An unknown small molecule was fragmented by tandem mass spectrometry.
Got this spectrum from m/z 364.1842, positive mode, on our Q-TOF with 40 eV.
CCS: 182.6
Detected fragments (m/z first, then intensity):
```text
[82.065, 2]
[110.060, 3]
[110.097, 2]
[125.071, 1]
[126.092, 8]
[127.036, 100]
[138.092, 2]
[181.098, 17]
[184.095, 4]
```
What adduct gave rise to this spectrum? [M+H]+
Mass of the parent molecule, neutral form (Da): 363.1758
Precursor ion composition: C19H24F2N3O2+
Note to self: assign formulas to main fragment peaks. 184.095 C10H12F2N+; 181.098 C9H13N2O2+; 127.036 C7H5F2+; 126.092 C7H12NO+; 110.060 C6H8NO+
Which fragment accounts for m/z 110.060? C6H8NO+
What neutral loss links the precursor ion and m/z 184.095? C9H12N2O2
Formula: C19H23F2N3O2
Calc. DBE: 9
Which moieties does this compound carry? urea, benzene ring, aryl fluoride
Putative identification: 1-cyclopropyl-3-[(3,5-diethyl-1,2-oxazol-4-yl)methyl]-1-[(2,6-difluorophenyl)methyl]urea
Annotation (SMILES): CCc1onc(CC)c1CNC(=O)N(Cc1c(F)cccc1F)C1CC1
